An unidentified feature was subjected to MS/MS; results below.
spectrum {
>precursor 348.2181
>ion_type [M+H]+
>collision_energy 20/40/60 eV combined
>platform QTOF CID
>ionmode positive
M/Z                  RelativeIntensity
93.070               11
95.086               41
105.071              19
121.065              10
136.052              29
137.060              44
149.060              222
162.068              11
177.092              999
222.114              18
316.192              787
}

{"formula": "C20H29NO4", "smiles": "COC1(CNC(=O)C(C)(C)c2ccc3c(c2)OCCO3)CCCCC1"}
